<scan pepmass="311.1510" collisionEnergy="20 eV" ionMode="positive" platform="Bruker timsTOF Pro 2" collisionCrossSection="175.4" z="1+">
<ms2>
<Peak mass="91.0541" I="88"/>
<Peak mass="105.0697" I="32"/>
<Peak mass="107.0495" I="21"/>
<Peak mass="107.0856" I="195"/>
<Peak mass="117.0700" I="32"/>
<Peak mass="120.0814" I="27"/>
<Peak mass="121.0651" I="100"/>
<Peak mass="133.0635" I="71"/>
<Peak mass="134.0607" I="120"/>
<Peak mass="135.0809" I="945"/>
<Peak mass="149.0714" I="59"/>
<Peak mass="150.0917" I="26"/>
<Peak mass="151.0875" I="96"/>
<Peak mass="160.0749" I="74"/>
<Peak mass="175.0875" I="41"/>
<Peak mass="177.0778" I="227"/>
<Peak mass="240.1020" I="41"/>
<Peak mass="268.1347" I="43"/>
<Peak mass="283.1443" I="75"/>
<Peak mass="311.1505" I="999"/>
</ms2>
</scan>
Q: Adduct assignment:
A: [M+H]+
Q: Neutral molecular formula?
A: C17H18N4O2
Q: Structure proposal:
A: COc1cccc(-c2nnn(CCOc3ccc(C)cc3)n2)c1
Q: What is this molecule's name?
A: 5-(3-methoxyphenyl)-2-[2-(4-methylphenoxy)ethyl]-2H-1,2,3,4-tetrazole
